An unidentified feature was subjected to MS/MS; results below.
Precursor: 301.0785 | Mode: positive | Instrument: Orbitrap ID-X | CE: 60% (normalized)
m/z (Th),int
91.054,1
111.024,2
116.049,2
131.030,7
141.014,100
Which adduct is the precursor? [M+H]+. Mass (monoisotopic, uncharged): 300.0710. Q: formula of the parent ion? C16H11F2N2O2+. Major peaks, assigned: 141.014 C7H3F2O+. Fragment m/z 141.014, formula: C7H3F2O+. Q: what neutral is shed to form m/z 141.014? C9H8N2O. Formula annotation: C16H10F2N2O2. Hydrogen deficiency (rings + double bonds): 12. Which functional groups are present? amide, benzene ring, aryl fluoride. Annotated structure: O=C(Nc1nc(-c2ccccc2)co1)c1ccc(F)cc1F.
